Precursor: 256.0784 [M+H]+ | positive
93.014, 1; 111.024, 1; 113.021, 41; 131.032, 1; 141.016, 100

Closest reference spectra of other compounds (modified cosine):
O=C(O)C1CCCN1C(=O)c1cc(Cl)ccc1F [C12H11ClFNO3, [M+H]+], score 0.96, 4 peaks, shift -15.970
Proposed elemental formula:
C12H11F2NO3
SMILES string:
O=C(O)CN(C(=O)c1cc(F)ccc1F)C1CC1
Compound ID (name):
2-[N-cyclopropyl-1-(2,5-difluorophenyl)formamido]acetic acid
Which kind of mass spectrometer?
Bruker timsTOF Pro 2
CE:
40 eV
